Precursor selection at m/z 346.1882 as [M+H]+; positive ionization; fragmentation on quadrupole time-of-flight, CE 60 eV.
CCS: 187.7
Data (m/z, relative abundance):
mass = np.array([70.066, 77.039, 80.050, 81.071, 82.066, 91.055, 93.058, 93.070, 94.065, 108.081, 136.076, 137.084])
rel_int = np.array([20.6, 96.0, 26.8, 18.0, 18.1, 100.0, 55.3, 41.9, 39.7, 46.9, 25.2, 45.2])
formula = C17H23N5O3
smiles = COC1CN(C(=O)c2cc(O)nc(C(C)C)c2)CC1c1cn(C)nn1
